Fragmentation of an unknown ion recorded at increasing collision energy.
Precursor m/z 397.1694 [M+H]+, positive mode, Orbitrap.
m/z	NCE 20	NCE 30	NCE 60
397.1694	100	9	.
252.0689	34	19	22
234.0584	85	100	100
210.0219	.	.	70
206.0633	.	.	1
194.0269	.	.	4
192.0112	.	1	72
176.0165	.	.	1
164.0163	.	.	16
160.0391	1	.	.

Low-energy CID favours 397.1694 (C21H25N4O2S+), whereas high-energy CID favours 234.0584 (C12H12NO2S+).
{"fragments": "234.0584 C12H12NO2S+; 192.0112 C9H6NO2S+; 164.0163 C8H6NOS+", "formula": "C21H24N4O2S", "smiles": "CCCn1ccc2sc(C)c(C(=O)N3CCN(c4ccccn4)CC3)c2c1=O", "name": "2-METHYL-5-PROPYL-3-[4-(PYRIDIN-2-YL)PIPERAZINE-1-CARBONYL]-4H,5H-THIENO[3,2-C]PYRIDIN-4-ONE"}
